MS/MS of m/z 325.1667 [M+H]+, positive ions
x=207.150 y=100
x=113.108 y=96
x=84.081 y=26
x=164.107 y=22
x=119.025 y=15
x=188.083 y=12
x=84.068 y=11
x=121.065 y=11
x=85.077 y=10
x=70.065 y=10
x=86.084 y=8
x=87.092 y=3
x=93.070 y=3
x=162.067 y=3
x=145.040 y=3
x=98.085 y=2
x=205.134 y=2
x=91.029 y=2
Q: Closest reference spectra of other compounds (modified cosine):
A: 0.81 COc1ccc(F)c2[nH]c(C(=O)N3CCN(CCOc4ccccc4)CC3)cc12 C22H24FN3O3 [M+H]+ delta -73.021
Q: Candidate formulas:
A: C18H20N4O2 (+2.5 ppm), C16H25N2O3P (-2.6 ppm), C18H28OS2 (+3.9 ppm), C15H24ClF3N2 (+4.4 ppm), C15H24N4O2S (-7.9 ppm); 34 CHNOPSFCl formulas within 10 ppm
Q: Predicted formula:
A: C18H20N4O2
Q: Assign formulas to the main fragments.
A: 207.150 C12H19N2O+; 164.107 C10H14NO+; 119.025 C6H3N2O+; 113.108 C6H13N2+; 84.081 C5H10N+
Q: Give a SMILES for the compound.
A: N#Cc1c[nH]c(C(=O)N2CCN(CCOc3ccccc3)CC2)c1
Q: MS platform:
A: Bruker timsTOF Pro 2
Q: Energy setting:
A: 40 eV
Q: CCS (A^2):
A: 189.0
